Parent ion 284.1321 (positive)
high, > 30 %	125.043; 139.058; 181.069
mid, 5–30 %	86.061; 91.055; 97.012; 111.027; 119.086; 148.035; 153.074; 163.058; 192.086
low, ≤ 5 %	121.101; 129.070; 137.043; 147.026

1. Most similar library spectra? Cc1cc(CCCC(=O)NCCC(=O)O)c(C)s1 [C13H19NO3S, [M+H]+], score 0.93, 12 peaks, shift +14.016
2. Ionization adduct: [M+H]+
3. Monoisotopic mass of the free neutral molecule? 283.1242
4. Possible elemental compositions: C14H21NO3S (+2.2 ppm), C15H14FN5 (+5.3 ppm), C10H21NO8 (-6.7 ppm); 18 CHNOPSFCl formulas within 10 ppm
5. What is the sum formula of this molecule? C14H21NO3S
6. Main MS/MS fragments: 181.069 C10H13OS+; 139.058 C8H11S+; 125.043 C7H9S+
7. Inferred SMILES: Cc1cc(CCCC(=O)NCC(C)C(=O)O)c(C)s1
8. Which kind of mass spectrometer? Bruker timsTOF Pro 2
9. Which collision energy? 40 eV
10. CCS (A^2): 161.8
